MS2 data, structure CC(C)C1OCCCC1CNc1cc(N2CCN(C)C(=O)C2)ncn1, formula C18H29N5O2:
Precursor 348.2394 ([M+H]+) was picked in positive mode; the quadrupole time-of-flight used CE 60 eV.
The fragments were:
tall: m/z 149.0833, 136.0877, 220.1199, 137.0832, 208.1204, 135.0680, 123.0671, 163.0984
medium: m/z 81.0707, 110.0718, 192.1248, 79.0546
